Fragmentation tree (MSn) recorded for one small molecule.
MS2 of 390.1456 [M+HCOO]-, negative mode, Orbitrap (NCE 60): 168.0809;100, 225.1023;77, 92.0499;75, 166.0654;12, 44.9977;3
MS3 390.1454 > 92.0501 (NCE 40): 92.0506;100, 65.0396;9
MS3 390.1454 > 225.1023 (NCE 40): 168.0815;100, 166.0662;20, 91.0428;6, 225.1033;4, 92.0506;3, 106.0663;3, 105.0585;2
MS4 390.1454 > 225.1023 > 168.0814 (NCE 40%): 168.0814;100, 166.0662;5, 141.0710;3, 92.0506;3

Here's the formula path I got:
C22H20N3O4- -(C16H14N2O4)-> C6H6N-
C22H20N3O4- -(C8H7NO3)-> C14H13N2O- -(C2H3NO)-> C12H10N-
Neutral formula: C21H19N3O2
Annotated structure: CN(C(=O)c1cccc(NC(=O)Nc2ccccc2)c1)c1ccccc1
